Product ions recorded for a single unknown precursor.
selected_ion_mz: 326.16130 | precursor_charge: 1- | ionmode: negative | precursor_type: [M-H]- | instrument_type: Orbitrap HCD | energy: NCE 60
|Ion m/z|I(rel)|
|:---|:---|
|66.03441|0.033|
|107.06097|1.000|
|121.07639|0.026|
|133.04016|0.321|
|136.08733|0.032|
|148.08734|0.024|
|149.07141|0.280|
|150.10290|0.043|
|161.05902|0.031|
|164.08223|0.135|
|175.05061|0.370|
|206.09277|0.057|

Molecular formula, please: C17H21N5O2. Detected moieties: amide; tertiary amine; benzene ring; pyrazole. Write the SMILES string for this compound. CC(=O)Nc1cccc(NC(=O)CN2Cc3cn[nH]c3C(C)C2)c1.
